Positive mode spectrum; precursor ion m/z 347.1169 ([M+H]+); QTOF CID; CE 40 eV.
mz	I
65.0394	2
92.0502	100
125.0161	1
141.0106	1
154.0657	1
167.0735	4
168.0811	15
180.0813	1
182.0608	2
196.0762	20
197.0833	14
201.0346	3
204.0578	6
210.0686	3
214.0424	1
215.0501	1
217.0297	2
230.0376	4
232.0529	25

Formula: C18H19ClN2O3
Smiles: O=C(O)C1CCCN1Cc1cc(Cl)ccc1OCc1cccnc1
